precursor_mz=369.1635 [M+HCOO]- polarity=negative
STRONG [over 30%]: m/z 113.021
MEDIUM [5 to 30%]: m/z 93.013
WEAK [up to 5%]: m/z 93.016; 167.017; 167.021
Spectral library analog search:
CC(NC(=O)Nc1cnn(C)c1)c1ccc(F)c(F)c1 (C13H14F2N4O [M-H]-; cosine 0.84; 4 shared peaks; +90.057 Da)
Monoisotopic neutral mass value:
324.1649
Possible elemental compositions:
C18H26FO2P (-0.5 ppm), C19H26ClFO (-1.0 ppm), C17H22F2N2O2 (+1.1 ppm), C22H25Cl (+2.5 ppm), C17H25FN2OS (-5.8 ppm); 32 CHNOPSFCl formulas within 10 ppm
What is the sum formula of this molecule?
C17H22F2N2O2
MS2 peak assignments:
113.021 C6H3F2-; 93.013 C6H2F-
Identify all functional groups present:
urea, benzene ring, aryl fluoride
Connectivity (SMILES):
CC(NC(=O)NC1C2CCOC2C1(C)C)c1ccc(F)c(F)c1
Substance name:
1-[1-(3,4-difluorophenyl)ethyl]-3-{7,7-dimethyl-2-oxabicyclo[3.2.0]heptan-6-yl}urea
MS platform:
Bruker timsTOF Pro 2
Which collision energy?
60 eV
CCS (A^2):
187.7
